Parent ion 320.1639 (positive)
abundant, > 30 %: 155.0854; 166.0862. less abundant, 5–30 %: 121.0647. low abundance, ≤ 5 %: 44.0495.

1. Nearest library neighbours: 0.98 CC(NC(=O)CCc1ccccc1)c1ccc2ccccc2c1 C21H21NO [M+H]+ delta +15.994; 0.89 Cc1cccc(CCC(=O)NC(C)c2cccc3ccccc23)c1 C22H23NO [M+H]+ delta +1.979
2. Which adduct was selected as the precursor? [M+H]+
3. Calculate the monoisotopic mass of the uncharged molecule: 319.1572
4. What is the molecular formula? C21H21NO2
5. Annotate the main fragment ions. 166.0862 C9H12NO2+; 155.0854 C12H11+; 121.0647 C8H9O+
6. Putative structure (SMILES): C(=O)(Cc1ccc(OC)cc1)NC(C)c1ccc2ccccc2c1
7. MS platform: Orbitrap ID-X
8. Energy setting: NCE 20%
